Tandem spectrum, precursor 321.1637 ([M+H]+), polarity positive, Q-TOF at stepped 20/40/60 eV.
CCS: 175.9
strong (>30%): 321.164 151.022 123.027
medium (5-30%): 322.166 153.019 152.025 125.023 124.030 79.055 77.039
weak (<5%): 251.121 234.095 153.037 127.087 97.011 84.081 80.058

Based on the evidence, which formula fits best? C17H24N2O2S. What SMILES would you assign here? CC(C)C(=O)NC1CCN(C(=O)c2sccc2C2CC2)CC1.
